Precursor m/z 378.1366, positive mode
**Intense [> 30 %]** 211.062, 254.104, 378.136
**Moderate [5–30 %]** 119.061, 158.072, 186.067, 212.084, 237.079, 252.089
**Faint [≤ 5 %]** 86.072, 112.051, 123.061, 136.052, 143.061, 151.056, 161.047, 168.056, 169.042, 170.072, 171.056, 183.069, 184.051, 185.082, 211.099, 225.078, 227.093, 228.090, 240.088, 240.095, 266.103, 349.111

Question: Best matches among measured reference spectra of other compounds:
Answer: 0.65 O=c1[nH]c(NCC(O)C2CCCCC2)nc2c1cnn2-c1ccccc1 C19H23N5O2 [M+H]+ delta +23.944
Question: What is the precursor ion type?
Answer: [M+H]+
Question: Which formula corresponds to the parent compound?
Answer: C20H16FN5O2
Question: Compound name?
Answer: 6-(6-fluoro-2,3,4,5-tetrahydro-1,4-benzoxazepin-4-yl)-1-phenyl-1H,4H,5H-pyrazolo[3,4-d]pyrimidin-4-one
Question: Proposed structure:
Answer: O=c1[nH]c(N2CCOc3cccc(F)c3C2)nc2c1cnn2-c1ccccc1
Question: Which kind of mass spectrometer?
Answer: Bruker timsTOF Pro 2
Question: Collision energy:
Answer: 40 eV
Question: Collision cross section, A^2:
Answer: 186.3
